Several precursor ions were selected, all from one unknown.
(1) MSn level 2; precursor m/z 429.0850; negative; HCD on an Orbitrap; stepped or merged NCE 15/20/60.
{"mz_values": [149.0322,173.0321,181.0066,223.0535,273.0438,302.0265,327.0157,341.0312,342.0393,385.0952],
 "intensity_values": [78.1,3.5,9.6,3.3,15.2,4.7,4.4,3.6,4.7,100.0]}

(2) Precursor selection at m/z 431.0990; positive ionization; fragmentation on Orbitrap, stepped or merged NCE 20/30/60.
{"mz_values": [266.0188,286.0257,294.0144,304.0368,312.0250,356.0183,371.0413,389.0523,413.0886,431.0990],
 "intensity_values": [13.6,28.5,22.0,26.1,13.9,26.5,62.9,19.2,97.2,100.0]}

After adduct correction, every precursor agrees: 430.0923 from 429.0850 as [M-H]-; 430.0917 from 431.0990 as [M+H]+.
Which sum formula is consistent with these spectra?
C17H17F3N4O4S
Which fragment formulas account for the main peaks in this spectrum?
from the [M+H]+ precursor, 413.0886 C17H16F3N4O3S+, 389.0523 C14H12F3N4O4S+
Inferred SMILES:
Cc1[nH]nc(C(F)(F)F)c1Cc1sc2c(c1C(=O)O)c(=O)n(C)c(=O)n2C(C)C
